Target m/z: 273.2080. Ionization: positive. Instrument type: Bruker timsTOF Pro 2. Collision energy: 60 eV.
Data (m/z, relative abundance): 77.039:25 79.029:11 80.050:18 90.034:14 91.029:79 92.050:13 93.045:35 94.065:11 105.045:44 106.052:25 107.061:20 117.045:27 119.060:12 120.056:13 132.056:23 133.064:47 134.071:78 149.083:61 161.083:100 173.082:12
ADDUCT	[M+H]+
FORMULA	C16H24N4
SMILES	CCCC1CCCN(c2nnc(C)c(C)c2C#N)CC1
